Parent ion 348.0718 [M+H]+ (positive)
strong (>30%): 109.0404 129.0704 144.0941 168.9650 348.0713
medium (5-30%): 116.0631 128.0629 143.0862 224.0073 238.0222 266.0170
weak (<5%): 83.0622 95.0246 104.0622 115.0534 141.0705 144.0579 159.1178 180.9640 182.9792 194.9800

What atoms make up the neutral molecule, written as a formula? C16H18BrN3O. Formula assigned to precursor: C16H19BrN3O+. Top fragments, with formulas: 224.0073 C10H11BrN+; 168.9650 C7H6Br+; 144.0941 C11H12+; 143.0862 C11H11+; 129.0704 C10H9+; 128.0629 C10H8+; 116.0631 C9H8+; 109.0404 C5H5N2O+. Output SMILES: Cn1nccc1C(=O)N1CCC(c2cccc(Br)c2)CC1. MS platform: Bruker timsTOF Pro 2. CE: 40 eV. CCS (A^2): 183.2.
